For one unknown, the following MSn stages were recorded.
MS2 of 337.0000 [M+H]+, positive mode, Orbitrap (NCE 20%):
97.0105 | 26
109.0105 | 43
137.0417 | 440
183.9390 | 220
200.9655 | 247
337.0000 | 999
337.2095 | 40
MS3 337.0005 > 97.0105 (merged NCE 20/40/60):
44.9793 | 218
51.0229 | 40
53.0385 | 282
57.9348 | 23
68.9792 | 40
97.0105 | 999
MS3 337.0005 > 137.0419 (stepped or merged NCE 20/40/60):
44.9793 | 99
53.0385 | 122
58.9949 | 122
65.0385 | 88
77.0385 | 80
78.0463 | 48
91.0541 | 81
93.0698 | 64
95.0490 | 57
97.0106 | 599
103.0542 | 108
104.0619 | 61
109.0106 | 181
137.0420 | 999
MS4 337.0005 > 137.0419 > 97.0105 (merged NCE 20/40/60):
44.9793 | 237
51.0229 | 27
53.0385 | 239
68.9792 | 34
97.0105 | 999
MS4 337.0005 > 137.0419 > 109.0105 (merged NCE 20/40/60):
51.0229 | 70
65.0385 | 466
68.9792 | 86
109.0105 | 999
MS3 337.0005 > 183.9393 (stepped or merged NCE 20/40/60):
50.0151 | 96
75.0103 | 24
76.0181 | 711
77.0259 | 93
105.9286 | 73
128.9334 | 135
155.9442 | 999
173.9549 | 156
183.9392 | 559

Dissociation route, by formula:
C14H14BrN2OS+ -(C9H9BrN2O)-> C5H5S+
C14H14BrN2OS+ -(C6H5BrN2O)-> C8H9S+ -(C3H4)-> C5H5S+
C14H14BrN2OS+ -(C6H5BrN2O)-> C8H9S+ -(C2H4)-> C6H5S+
C14H14BrN2OS+ -(C8H11NS)-> C6H3BrNO+
- From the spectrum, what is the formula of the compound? C14H13BrN2OS
- SMILES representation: O=C(NCC1(c2ccsc2)CC1)c1cncc(Br)c1
